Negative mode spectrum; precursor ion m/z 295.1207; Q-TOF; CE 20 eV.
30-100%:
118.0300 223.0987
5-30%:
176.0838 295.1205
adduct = [M-H]-
precursor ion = C16H15N4O2-
formula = C16H16N4O2
groups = amide; nitrile; benzene ring; pyrazole
smiles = CC(Oc1ccc(C#N)cc1)C(=O)Nc1cc(C2CC2)n[nH]1
